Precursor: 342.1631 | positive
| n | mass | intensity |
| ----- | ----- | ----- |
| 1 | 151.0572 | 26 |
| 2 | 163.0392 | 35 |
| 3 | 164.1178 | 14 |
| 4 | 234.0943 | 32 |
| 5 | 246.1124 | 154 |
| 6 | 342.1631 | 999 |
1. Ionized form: [M+H]+
2. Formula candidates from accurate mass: C11H19N9O4 (-0.5 ppm), C17H25FNO3P (+0.6 ppm), C19H23N3OS (-1.1 ppm); 19 CHNOPSFCl formulas within 5 ppm
3. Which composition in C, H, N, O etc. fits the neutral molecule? C19H23N3OS
4. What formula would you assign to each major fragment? 234.0943 C13H16NOS+
5. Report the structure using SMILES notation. O=C(N1CCn2nc3c(c2C1)CCC3)C1(c2cccs2)CCCC1
6. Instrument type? Orbitrap ID-X
7. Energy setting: NCE 20%
